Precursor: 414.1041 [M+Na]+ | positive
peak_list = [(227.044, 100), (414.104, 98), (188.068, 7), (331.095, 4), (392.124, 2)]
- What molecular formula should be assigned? C19H16F3N3O3
- Product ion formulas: 227.044 C10H8N2NaO3+, 188.068 C9H9F3N+
- Structure, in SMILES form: FC(F)(F)Cc1cccc(NCc2noc(C3COc4ccccc4O3)n2)c1
- Which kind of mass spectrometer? Bruker timsTOF Pro 2
- Which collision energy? 20 eV
- CCS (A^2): 176.5
